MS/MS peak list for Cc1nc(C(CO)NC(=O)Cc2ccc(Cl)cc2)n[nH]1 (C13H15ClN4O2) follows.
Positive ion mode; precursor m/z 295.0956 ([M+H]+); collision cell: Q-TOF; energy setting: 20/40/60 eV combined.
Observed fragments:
**less abundant, 5-30%** 97.0643
**abundant, >30%** 84.0561 [C3H6N3+] 125.0162 [C7H6Cl+] 125.0831 [C5H9N4+] 126.0671 [C5H8N3O+] 143.0937 [C5H11N4O+] 277.0856 [C13H14ClN4O+]
Collision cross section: 169.2
